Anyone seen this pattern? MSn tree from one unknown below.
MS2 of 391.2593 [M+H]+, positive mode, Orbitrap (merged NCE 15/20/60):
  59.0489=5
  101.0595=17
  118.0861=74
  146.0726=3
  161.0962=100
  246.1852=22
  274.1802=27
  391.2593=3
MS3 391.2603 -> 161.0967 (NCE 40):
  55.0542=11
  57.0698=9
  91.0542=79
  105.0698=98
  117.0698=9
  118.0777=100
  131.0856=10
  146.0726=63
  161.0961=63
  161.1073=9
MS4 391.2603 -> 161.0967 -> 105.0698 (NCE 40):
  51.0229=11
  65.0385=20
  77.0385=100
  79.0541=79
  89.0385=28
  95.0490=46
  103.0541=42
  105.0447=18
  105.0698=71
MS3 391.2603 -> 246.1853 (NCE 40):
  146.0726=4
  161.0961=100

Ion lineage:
C22H35N2O4+ -(C11H22N2O3)-> C11H13O+ -(C3H4O)-> C8H9+
C22H35N2O4+ -(C6H11NO3)-> C16H24NO+
{"formula": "C22H34N2O4", "smiles": "COC(=O)CCCNC(=O)C(CC(C)C)NC(=O)c1ccc(C(C)(C)C)cc1"}
